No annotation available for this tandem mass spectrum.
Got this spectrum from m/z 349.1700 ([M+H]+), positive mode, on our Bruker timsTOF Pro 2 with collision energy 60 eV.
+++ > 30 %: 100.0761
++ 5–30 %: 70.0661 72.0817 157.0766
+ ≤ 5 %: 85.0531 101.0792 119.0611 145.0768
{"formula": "C17H24N4O2S", "smiles": "CSCCC(NC(=O)C1COCCN1C)c1nc2ccccc2[nH]1"}
